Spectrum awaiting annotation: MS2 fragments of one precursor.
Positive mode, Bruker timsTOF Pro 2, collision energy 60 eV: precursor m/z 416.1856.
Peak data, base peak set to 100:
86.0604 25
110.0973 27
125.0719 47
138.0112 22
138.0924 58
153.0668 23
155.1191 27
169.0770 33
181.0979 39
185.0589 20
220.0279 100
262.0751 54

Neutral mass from [M+H]+: 416.1856 - 1.0073 = 415.1783 Da.
Mass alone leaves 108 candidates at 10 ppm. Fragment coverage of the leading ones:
C17H35FNO3PS2 +0.8 ppm, 90%
C18H29N3O6S +1.5 ppm, 89%
C21H26ClN5O2 +2.0 ppm, 100%
C20H26N5O3P +2.4 ppm, 100%
C16H34NO7PS -2.5 ppm, 90%
Equally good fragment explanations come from C21H26ClN5O2 and C20H26N5O3P. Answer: C21H26ClN5O2, with +2.0 ppm error and RDBE 11.
Going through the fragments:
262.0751 C13H13ClN3O+, loss of C8H14N2O
220.0279 C10H7ClN3O+, loss of C11H20N2O
181.0979 C9H13N2O2+, loss of C12H14ClN3
138.0924 C8H12NO+, loss of C13H15ClN4O
125.0719 C6H9N2O+, loss of C15H18ClN3O
Fragment-to-structure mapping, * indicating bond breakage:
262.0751 *C(=O)Nc1cnn(-c2ccccc2Cl)c1C(C)C
220.0279 *C(=O)Nc1cnn(-c2ccccc2Cl)c1*
181.0979 *C(=O)N1CCC(N2CCCC2=O)C1
138.0924 *CCC(C*)N1CCCC1=O
Hence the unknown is CC(C)c1c(NC(=O)N2CCC(N3CCCC3=O)C2)cnn1-c1ccccc1Cl, corresponding to C21H26ClN5O2.
